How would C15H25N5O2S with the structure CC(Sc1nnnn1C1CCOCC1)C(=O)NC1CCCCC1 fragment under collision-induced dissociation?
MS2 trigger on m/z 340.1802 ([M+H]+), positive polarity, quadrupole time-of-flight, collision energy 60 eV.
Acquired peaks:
70.9961 (9) C3H3S+, 72.0039 (11) C3H4S+, 79.0548 (11) C6H7+, 83.0862 (68) C6H11+, 85.0653 (15) C5H9O+, 86.0067 (9) C3H4NS+, 91.0548 (47), 95.0136 (100), 104.0172 (24) C3H6NOS+, 126.1291 (30) C8H16N+, 129.0239 (41) C3H5N4S+, 138.0552 (22)
